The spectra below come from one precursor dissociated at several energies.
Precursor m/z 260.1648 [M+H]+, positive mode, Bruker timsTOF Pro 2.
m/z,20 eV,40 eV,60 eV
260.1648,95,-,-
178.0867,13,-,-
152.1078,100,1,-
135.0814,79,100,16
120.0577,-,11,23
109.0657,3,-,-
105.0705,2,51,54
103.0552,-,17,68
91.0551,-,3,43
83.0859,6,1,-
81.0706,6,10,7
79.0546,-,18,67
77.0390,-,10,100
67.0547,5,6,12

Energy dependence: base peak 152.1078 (C9H14NO+) at low CE -> 77.0390 (C6H5+) at high CE.
Fragments	178.0867 C10H12NO2+; 152.1078 C9H14NO+; 135.0814 C9H11O+; 120.0577 C8H8O+; 105.0705 C8H9+; 103.0552 C8H7+; 91.0551 C7H7+; 81.0706 C6H9+
Formula	C16H21NO2
Smiles	C1=CCCC1CC(=O)NCCc1cccc(OC)c1
